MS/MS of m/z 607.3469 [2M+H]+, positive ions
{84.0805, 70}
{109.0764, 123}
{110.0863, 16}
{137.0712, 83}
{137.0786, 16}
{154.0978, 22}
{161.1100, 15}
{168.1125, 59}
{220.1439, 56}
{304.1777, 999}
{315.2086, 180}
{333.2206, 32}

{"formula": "C15H21N5O2", "smiles": "Cc1c(CC(=O)NC2CCCC2Oc2cn[nH]c2)cnn1C", "instrument": "Bruker timsTOF Pro 2", "collision_energy": "stepped 20/40/60 eV", "ccs": "241.8"}
